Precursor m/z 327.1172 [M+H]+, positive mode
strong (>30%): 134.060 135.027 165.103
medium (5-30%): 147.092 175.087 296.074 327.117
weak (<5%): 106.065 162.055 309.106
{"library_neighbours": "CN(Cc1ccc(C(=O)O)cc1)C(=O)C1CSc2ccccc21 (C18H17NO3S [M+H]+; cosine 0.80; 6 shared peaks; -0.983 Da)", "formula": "C18H18N2O2S", "smiles": "CNC(=O)Cc1ccccc1NC(=O)C1CSc2ccccc21", "instrument": "Bruker timsTOF Pro 2", "collision_energy": "20 eV", "ccs": "175.6"}
